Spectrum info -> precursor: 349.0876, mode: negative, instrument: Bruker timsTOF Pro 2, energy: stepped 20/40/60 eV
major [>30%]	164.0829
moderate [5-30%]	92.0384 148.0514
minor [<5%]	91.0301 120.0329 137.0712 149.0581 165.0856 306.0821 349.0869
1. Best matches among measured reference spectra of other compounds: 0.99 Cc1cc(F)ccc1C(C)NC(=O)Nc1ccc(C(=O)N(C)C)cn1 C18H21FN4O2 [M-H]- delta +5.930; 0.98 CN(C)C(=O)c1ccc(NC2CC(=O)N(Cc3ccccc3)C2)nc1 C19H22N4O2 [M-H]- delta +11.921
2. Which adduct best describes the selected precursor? [M-H]-
3. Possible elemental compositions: C16H16ClFN4O2 (+0.8 ppm), C8H23ClN6O3S2 (-3.7 ppm), C16H19ClN4OS (-5.5 ppm), C15H17F3O6 (-8.1 ppm); 112 CHNOPSFCl formulas within 10 ppm
4. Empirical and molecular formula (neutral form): C16H16ClFN4O2
5. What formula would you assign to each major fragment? 164.0829 C8H10N3O-; 148.0514 C7H6N3O-; 92.0384 C5H4N2-
6. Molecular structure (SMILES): CN(C)C(=O)c1ccc(NC(=O)NCc2ccc(F)c(Cl)c2)nc1
7. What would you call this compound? 6-({[(3-chloro-4-fluorophenyl)methyl]carbamoyl}amino)-N,N-dimethylpyridine-3-carboxamide
